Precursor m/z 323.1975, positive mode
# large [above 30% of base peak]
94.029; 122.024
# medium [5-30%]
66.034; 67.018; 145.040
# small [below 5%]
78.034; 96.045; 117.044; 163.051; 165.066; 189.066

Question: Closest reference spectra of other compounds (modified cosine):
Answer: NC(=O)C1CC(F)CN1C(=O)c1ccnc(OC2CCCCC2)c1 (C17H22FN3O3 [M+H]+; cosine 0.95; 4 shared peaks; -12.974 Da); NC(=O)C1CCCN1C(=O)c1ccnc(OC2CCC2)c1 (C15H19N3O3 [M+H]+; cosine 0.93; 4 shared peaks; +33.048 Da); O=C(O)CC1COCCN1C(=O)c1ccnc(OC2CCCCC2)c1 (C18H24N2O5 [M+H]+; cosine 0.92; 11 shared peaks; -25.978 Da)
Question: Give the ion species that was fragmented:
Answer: [M+H]+
Question: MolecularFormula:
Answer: C17H26N2O4
Question: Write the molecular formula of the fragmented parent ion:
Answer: C17H27N2O4+
Question: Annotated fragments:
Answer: 145.040 C8H5N2O+; 122.024 C6H4NO2+; 94.029 C5H4NO+; 67.018 C4H3O+; 66.034 C4H4N+
Question: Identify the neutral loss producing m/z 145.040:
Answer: C9H22O3
Question: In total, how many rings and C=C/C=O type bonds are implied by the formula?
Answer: 6
Question: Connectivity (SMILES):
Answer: CCC(C)Oc1cc(C(=O)N2CCOCC2CCOC)ccn1
Question: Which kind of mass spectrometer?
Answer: Bruker timsTOF Pro 2
Question: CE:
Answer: 60 eV
Question: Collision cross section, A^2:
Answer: 178.3
